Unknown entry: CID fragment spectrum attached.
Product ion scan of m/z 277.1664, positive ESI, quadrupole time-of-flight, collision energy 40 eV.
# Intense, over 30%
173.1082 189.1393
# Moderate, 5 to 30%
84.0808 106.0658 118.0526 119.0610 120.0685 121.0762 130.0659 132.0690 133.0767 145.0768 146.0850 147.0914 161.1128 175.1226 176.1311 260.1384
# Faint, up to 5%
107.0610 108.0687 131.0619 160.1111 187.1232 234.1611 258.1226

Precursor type [M+H]+; M(neutral) = 277.1664 - 1.0073 = 276.1591 Da.
Candidates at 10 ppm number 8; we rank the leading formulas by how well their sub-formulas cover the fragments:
C14H20N4O2 +1.8 ppm, 96%
C11H21FN4O3 -2.3 ppm, 30%
C9H20F4N4O +6.5 ppm, 8%
C9H21ClN8 +4.9 ppm, 6%
C12H25N2O3P -4.2 ppm, 5%
Most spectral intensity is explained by C14H20N4O2; it sits at +1.8 ppm with RDBE 7.
Assign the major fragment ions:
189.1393 C12H17N2+, loss of C2H4N2O2
176.1311 C11H16N2+, loss of C3H5N2O2
173.1082 C11H13N2+, loss of C3H8N2O2
133.0767 C8H9N2+, loss of C6H12N2O2
119.0610 C7H7N2+, loss of C7H14N2O2
What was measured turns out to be NC(=O)NC(=O)CNc1ccccc1N1CCCCC1, i.e. C14H20N4O2.
